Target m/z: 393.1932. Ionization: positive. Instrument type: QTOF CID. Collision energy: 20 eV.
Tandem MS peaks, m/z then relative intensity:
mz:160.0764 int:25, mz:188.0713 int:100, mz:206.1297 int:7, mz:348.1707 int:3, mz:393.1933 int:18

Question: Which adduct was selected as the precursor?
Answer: [M+H]+
Question: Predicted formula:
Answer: C22H24N4O3
Question: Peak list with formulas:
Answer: 348.1707 C21H22N3O2+; 206.1297 C11H16N3O+; 188.0713 C11H10NO2+; 160.0764 C10H10NO+
Question: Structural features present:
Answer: amide; lactam; tertiary amine; benzene ring
Question: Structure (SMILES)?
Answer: NC(=O)CN1CCc2ccc(NC(=O)CN3CCc4ccccc4C3=O)cc2C1
